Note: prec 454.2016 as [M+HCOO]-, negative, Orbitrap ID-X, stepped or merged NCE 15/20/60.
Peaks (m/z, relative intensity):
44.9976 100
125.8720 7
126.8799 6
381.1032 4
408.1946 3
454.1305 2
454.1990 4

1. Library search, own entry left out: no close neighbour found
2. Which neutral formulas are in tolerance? C20H31N3O4S (-0.3 ppm), C13H31N9O2S2 (-2.0 ppm), C15H26F3N7O3 (-3.7 ppm); 46 CHNOPSFCl formulas within 5 ppm
3. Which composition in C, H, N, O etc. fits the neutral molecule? C20H31N3O4S
4. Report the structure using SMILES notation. COc1ccc(CNC(=O)NCC2(N3CCOCC3)CCSCC2)cc1OC
